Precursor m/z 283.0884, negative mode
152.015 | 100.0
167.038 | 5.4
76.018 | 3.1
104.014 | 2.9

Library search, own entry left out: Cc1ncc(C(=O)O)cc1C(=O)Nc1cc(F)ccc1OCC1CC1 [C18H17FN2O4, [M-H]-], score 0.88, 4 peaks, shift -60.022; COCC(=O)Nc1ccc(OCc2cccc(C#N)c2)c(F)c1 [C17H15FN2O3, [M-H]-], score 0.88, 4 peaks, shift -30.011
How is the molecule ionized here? [M-H]-
Theoretical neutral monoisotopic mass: 284.0961
Top-ranked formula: C16H13FN2O2
Resolved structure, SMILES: CC(=O)Nc1ccc(OCc2cccc(C#N)c2)c(F)c1
What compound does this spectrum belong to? N-{4-[(3-cyanophenyl)methoxy]-3-fluorophenyl}acetamide
MS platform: Bruker timsTOF Pro 2
CE: 40 eV
Collision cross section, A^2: 185.0
